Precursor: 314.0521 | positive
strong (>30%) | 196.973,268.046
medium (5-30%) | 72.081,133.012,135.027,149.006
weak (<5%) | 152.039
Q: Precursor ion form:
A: [M+H]+
Q: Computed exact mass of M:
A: 313.0442
Q: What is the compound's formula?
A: C13H15NO4S2
Q: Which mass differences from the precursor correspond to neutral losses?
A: CH2O2 (formic acid (or H2O + CO)) to 268.046
Q: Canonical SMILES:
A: CCCN(CC(=O)O)S(=O)(=O)c1csc2ccccc12
Q: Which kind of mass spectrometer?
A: Bruker timsTOF Pro 2
Q: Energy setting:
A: 20 eV
Q: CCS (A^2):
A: 160.7
